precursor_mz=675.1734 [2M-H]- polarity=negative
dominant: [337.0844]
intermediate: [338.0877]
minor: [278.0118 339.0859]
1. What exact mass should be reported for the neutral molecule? 338.0912
2. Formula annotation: C13H17F3N2O3S
3. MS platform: Bruker timsTOF Pro 2
4. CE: 40 eV
5. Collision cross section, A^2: 237.1
